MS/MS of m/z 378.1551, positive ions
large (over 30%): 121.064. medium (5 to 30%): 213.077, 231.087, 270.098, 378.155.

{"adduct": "[M+H]+", "formula": "C20H19N5O3", "fragments": "270.098 C13H12N5O2+; 121.064 C8H9O+", "rdbe": "14", "groups": "methoxy, aniline nitrogen, benzene ring, pyrazole, pyrimidine", "smiles": "COc1ccc(Cn2c(=O)n(C)c(=O)c3c(Nc4ccccc4)[nH]nc32)cc1", "instrument": "Orbitrap ID-X", "collision_energy": "NCE 20"}
